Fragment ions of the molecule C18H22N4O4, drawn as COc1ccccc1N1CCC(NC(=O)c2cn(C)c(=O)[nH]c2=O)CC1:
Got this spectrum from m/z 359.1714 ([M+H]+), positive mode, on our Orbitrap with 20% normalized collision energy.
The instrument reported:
**Strong [over 30%]** 190.123; 359.171
**Medium [5 to 30%]** 236.103
**Weak [up to 5%]** 136.076
